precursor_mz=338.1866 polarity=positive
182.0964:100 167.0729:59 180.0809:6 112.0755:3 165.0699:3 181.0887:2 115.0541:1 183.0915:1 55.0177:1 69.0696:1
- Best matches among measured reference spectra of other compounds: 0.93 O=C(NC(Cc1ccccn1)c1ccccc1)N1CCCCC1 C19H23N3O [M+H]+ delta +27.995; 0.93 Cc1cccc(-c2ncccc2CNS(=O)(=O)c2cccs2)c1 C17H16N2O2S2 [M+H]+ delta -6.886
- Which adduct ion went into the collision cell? [M+H]+
- Monoisotopic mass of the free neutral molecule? 337.1790
- Identify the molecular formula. C20H23N3O2
- Fragment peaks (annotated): 182.0964 C13H12N+, 180.0809 C13H10N+, 167.0729 C12H9N+
- Proposed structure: CC(NC(=O)C1(C)CCC(=O)NC1)c1ccc(-c2cccnc2)cc1
- Instrument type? Orbitrap ID-X
- CE: 60% (normalized)
